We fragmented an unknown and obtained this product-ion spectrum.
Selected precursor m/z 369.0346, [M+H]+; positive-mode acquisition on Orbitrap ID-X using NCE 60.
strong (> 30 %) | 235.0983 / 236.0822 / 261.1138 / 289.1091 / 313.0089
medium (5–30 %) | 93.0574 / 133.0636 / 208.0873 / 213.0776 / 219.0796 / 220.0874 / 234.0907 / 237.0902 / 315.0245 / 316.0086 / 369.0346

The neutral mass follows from [M+H]+ as 369.0346 - 1.0073 = 368.0273 Da.
Allowing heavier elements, C17H13BrN4O fits at +0.1 ppm (RDBE 13).
My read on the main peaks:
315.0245 C14H12BrN4+, loss of C3H2O
313.0089 C14H10BrN4+, loss of C3H4O
289.1091 C17H13N4O+, loss of hydrogen bromide (BrH)
261.1138 C16H13N4+, loss of CHBrO
235.0983 C14H11N4+, loss of C3H3BrO
Assign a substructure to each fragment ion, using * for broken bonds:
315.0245 *Nc1ccc2ncnc(Nc3cccc(Br)c3)c2c1
313.0089 *Nc1ccc2ncnc(Nc3cccc(Br)c3)c2c1
289.1091 *c1cccc(Nc2ncnc3ccc(NC(=O)C=C)cc23)c1
235.0983 *Nc1ccc2ncnc(Nc3cccc(*)c3)c2c1
Classification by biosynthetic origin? Alkaloids > Anthranilic acid alkaloids > Acridone alkaloids
Match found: C17H13BrN4O / C=CC(=O)Nc1ccc2ncnc(Nc3cccc(Br)c3)c2c1
